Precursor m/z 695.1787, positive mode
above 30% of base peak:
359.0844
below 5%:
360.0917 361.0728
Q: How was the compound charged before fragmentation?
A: [2M+Na]+
Q: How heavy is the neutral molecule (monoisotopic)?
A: 336.0944
Q: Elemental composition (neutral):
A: C16H17FN2O3S
Q: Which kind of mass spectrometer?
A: Bruker timsTOF Pro 2
Q: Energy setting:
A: 20/40/60 eV combined
Q: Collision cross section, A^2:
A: 241.2
